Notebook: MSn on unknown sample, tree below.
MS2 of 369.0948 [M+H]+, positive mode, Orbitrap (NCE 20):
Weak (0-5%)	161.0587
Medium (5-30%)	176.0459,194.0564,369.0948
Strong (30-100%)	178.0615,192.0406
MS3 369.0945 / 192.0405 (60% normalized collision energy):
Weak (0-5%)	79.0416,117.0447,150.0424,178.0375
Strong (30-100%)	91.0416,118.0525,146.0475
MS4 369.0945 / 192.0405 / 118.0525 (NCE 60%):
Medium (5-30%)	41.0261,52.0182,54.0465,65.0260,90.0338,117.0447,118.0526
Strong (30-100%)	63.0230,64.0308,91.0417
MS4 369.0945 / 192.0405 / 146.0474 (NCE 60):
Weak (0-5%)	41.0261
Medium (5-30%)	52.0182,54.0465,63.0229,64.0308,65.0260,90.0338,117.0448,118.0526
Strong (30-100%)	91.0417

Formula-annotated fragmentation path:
C16H13N6O5+, minus C8H7N3O2 gives C8H6N3O3+, minus CNO3 gives C7H6N2+
C16H13N6O5+, minus C8H7N3O2 gives C8H6N3O3+, minus NO2 gives C8H6N2O+
1. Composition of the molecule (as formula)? C16H12N6O5
2. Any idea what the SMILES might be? O=[N+]([O-])c1ccc2nc(COCc3nc4ccc([N+](=O)[O-])cc4[nH]3)[nH]c2c1
